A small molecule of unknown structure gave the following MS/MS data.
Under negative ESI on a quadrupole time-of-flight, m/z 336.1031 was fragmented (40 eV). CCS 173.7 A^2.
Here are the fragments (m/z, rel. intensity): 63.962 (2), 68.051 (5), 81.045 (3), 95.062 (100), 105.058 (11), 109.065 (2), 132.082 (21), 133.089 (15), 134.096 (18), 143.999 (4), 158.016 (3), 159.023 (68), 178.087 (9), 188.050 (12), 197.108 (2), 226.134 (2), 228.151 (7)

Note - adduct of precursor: [M-H]-
Neutral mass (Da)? 337.1096
Give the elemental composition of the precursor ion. C15H18N3O4S-
Fragment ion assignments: 188.050 C6H10N3O2S-, 178.087 C10H12NO2-, 159.023 C5H7N2O2S-, 143.999 C4H4N2O2S-, 134.096 C9H12N-, 132.082 C9H10N-, 105.058 C7H7N-, 95.062 C5H7N2-
What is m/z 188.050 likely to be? C6H10N3O2S-
If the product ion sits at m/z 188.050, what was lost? C9H8O2
What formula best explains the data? C15H19N3O4S
From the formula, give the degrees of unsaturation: 8
Q: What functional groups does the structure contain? carboxylic acid; aniline nitrogen; sulfonamide; benzene ring; pyrazole
Give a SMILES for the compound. Cc1cnn(C)c1S(=O)(=O)N(C)c1cccc(CCC(=O)O)c1
